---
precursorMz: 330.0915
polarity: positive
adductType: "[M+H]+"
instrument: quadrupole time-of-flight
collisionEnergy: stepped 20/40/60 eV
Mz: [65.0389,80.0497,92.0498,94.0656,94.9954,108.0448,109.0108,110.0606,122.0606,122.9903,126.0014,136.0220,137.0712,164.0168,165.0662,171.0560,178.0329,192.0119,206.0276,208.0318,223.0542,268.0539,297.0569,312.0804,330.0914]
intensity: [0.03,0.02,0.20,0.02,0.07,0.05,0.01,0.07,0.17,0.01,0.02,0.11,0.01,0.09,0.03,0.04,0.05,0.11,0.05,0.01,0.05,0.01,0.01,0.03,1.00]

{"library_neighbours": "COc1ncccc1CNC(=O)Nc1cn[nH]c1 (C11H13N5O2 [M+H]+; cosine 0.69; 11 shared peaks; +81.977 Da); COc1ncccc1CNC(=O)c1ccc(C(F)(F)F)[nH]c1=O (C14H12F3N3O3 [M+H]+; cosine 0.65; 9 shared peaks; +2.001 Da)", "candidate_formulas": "C11H18F3N3OS2 (-0.4 ppm), C16H15N3O3S (+2.5 ppm), C10H17ClF5NO3 (+7.6 ppm), C9H20N3O6PS (+9.7 ppm); 72 CHNOPSFCl formulas within 10 ppm", "formula": "C16H15N3O3S", "fragments": "206.0276 C10H8NO2S+, 192.0119 C9H6NO2S+, 164.0168 C8H6NOS+, 136.0220 C7H6NS+, 122.0606 C7H8NO+, 110.0606 C6H8NO+, 108.0448 C6H6NO+, 92.0498 C6H6N+", "groups": "amide, methoxy, pyridine, furan, thiazole", "smiles": "COc1ccncc1CNC(=O)c1coc(-c2csc(C)n2)c1"}
